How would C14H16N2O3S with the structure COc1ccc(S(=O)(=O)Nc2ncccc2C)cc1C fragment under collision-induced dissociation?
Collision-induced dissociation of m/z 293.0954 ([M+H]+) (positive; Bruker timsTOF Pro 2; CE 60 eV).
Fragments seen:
77.0395 (23) = C6H5+; 78.0470 (15) = C6H6+; 80.0502 (63) = C5H6N+; 81.0577 (28); 91.0514 (100); 105.0341 (16) = C7H5O+; 106.0415 (13) = C7H6O+; 107.0610 (35) = C6H7N2+; 108.0687 (52) = C6H8N2+; 183.0921 (53); 211.0877 (11); 212.0951 (8)
CCS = 165.7
